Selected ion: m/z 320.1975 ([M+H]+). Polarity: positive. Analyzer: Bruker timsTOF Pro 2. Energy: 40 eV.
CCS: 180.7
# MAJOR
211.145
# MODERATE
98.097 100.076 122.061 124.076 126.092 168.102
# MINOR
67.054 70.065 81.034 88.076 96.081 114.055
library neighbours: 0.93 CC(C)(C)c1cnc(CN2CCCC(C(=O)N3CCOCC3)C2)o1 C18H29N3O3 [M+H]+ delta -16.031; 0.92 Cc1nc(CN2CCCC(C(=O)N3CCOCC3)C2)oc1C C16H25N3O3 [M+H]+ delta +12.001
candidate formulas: C14H26FN3O4 (-1.6 ppm), C17H25N3O3 (+2.0 ppm), C11H26N7O2P (+5.2 ppm); 16 CHNOPSFCl formulas within 10 ppm
formula: C17H25N3O3
precursor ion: C17H26N3O3+
smiles: O=C(C1CCCN(Cc2ncc(C3CC3)o2)C1)N1CCOCC1
